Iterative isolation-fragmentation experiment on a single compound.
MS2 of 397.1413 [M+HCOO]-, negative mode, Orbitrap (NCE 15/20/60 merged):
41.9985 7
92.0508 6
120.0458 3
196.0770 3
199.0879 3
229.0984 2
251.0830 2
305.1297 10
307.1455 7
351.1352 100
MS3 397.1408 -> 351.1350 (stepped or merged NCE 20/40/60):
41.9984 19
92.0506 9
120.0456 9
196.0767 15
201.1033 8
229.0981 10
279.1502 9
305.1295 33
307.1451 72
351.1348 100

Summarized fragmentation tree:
C21H21N2O6- -(CH2O2)-> C20H19N2O4-
Question: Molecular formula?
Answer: C20H20N2O4
Question: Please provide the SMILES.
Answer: O=C(O)c1cccc(C(=O)Nc2cccc(C(=O)N3CCCCC3)c2)c1
